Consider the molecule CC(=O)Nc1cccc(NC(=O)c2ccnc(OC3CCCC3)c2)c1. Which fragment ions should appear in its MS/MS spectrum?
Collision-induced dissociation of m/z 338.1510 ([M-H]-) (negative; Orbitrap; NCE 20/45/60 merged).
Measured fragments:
> 30 % at m/z 175.0505,338.1509.
5–30 % at m/z 93.0215,94.0294,133.0402,228.0771,270.0874.
≤ 5 % at m/z 41.9981,66.0347,254.0567,296.1401.
